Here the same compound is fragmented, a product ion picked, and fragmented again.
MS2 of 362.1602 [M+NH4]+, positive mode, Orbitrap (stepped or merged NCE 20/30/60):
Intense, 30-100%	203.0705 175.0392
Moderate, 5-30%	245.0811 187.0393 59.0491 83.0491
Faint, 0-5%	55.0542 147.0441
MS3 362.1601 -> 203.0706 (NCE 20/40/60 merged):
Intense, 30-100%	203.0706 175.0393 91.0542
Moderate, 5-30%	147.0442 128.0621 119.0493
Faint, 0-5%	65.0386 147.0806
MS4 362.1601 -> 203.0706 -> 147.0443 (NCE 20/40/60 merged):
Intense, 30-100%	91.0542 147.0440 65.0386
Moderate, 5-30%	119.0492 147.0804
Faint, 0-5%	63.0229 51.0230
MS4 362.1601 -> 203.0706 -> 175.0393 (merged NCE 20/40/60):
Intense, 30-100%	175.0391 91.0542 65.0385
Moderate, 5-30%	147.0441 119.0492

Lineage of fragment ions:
C19H24NO6+ -(C7H13NO3)-> C12H11O3+ -(C3H4O)-> C9H7O2+
C19H24NO6+ -(C7H13NO3)-> C12H11O3+ -(C2H4)-> C10H7O3+
Formula	C19H20O6
Np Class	Shikimates and Phenylpropanoids; Coumarins
Smiles	CC=C(C)C(=O)OC1c2c(ccc3ccc(=O)oc23)OC(C)(C)C1O
Name	Qianhucoumarin A
Reported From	Peucedanum japonicum
